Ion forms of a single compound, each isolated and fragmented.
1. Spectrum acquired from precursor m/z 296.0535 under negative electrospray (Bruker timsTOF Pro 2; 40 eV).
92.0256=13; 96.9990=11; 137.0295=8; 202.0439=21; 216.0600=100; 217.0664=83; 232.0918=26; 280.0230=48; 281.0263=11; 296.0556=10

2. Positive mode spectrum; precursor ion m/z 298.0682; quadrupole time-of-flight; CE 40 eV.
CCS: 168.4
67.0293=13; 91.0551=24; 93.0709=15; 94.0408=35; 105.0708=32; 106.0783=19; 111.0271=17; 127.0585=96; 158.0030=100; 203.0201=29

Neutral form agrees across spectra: 297.0608 from 296.0535 as [M-H]-; 297.0609 from 298.0682 as [M+H]+.
Question: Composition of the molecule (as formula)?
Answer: C12H15N3O2S2
Question: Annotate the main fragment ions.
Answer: from the [M+H]+ precursor, 203.0201 C8H11O2S2+; 158.0030 C4H4N3O2S+; 127.0585 C7H11S+; 94.0408 C4H4N3+
Question: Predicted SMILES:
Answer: CC(C)(C)c1ccc(S(=O)(=O)Nc2ncccn2)s1
